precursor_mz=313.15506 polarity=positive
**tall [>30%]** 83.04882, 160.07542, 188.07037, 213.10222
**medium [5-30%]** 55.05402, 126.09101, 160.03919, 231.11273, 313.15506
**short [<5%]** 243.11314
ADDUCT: [M+H]+
FORMULA: C18H20N2O3
PRECURSOR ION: C18H21N2O3+
RDBE: 10
SMILES: Cc1cc(C(=O)N2CCOCC23CCOC3)nc2ccccc12
INSTRUMENT: Orbitrap ID-X
COLLISION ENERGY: NCE 30
